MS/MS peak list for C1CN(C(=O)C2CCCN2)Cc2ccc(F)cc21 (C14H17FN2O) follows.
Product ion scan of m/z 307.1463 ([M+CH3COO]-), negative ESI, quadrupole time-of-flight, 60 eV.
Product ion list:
ProductMz rel. int.
-------------------
 105.0338         7
 107.0284         7
 114.0349        12
 116.0505       100
 135.0498         5
 136.0543        30
 136.0584        57
 158.0582        19
 178.0655        21
 178.0686        10
